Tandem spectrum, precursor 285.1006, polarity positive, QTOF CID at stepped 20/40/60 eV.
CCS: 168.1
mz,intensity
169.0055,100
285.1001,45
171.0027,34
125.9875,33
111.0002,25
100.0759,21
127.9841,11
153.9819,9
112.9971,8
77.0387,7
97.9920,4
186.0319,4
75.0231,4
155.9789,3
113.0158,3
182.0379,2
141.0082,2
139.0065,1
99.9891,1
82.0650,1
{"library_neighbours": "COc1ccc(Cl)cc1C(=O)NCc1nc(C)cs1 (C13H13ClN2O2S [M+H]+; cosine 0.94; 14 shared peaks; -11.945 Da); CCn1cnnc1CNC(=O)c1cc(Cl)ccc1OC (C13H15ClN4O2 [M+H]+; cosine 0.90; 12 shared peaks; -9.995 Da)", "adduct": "[M+H]+", "neutral_mass": "284.0928", "formula": "C13H17ClN2O3", "precursor_ion": "C13H18ClN2O3+", "smiles": "COc1ccc(Cl)cc1C(=O)NCC1CNCCO1"}
